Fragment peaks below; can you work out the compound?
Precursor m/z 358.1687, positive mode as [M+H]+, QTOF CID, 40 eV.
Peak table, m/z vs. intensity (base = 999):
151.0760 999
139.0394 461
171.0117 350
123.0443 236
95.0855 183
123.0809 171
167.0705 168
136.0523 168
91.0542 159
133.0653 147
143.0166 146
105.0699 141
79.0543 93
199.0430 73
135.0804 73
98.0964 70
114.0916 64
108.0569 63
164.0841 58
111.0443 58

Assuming [M+H]+, what neutral mass results? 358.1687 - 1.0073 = 357.1614 Da.
Entry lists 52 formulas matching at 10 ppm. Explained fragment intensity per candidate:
C15H21F2N5O3 +0.5 ppm, 100%
C16H25FN3O3P -0.9 ppm, 100%
C17H27NO5S +1.2 ppm, 100%
Both C17H27NO5S and C15H21F2N5O3 account for the product ions equally. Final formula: C17H27NO5S (+1.2 ppm, RDBE 5).
Identify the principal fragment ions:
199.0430 C9H11O3S+, loss of C8H17NO2
151.0760 C9H11O2+, loss of C8H17NO3S
143.0166 C6H7O2S+, loss of C11H21NO3
135.0804 C9H11O+, loss of C8H17NO4S
133.0653 C9H9O+, loss of C8H19NO4S
123.0809 C8H11O+, loss of C9H17NO4S
105.0699 C8H9+, loss of C9H19NO5S
98.0964 C6H12N+, loss of C11H16O5S
79.0543 C6H7+, loss of C11H21NO5S
The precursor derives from 4-(2,5-diethoxy-4-methylbenzenesulfonyl)-2,6-dimethylmorpholine (C17H27NO5S), SMILES CCOc1cc(S(=O)(=O)N2CC(C)OC(C)C2)c(OCC)cc1C.
